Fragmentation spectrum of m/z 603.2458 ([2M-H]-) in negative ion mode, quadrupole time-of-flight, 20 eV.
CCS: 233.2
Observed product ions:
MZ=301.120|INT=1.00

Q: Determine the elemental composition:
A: C16H18N2O4
